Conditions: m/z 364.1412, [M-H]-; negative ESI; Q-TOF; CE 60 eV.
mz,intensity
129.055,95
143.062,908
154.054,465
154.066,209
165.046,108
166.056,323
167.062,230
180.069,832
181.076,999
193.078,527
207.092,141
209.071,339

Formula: C19H19N5O3
Smiles: Cc1c(C(=O)N(C2CC2)C(C)C(=O)O)nnn1-c1cccc2ncccc12
Name: 2-{N-cyclopropyl-1-[5-methyl-1-(quinolin-5-yl)-1H-1,2,3-triazol-4-yl]formamido}propanoic acid
